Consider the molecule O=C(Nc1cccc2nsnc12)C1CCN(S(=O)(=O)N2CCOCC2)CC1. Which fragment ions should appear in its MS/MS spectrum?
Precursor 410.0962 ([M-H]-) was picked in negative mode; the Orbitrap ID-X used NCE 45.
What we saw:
63.962 / 5 | 64.970 / 13 | 77.965 / 5 | 79.957 / 10 | 80.965 / 6 |
110.060 / 16 | 149.004 / 16 | 150.012 / 100 | 150.023 / 22 | 160.006 / 5 |
165.033 / 34 | 176.999 / 6 | 243.070 / 56 | 259.066 / 5 | 323.027 / 19 |
410.095 / 9
